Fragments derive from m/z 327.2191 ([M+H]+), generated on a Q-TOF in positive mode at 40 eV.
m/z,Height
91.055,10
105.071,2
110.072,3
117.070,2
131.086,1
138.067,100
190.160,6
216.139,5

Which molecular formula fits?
C19H26N4O
Major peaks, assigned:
190.160 C13H20N+; 138.067 C6H8N3O+; 91.055 C7H7+
Structure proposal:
Cc1cnn(C)c1NC(=O)N1CCC(C)(C)C(c2ccccc2)C1
